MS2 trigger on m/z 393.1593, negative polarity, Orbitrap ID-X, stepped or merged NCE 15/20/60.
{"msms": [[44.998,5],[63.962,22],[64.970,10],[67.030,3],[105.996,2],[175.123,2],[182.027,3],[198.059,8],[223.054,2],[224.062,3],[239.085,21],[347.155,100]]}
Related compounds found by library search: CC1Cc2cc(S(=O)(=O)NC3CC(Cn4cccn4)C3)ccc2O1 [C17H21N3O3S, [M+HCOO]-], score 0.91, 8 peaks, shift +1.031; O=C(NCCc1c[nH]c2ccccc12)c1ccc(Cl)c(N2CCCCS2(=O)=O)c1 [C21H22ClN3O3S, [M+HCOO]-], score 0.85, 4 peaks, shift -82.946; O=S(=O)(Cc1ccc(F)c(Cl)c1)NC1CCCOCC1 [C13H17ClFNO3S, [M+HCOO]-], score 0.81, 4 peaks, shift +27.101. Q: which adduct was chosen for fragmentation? [M+HCOO]-. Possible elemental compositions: C10H21FN10OS (+1.8 ppm), C17H24N4O2S (-2.6 ppm), C15H23F3N4S (+4.4 ppm); 29 CHNOPSFCl formulas within 5 ppm. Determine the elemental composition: C17H24N4O2S. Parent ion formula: C18H25N4O4S-. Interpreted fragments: 347.155 C17H23N4O2S-; 239.085 C11H15N2O2S-; 198.059 C9H12NO2S-; 64.970 HO2S-; 63.962 O2S-. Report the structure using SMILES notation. c1ccn(CC2CC(NS(=O)(=O)c3ccc(C)c(N(C)C)c3)C2)n1.
